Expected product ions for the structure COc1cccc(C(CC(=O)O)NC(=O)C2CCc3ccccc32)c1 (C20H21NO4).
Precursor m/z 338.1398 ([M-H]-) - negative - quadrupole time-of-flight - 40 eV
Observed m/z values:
ion at 194.0820, 100 (C10H12NO3-) / ion at 133.0653, 44 (C9H9O-) / ion at 103.0554, 31 (C8H7-) / ion at 148.0765, 3 (C9H10NO-) / ion at 177.0546, 2 (C10H9O3-) / ion at 107.0488, 2 (C7H7O-)
CCS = 184.5
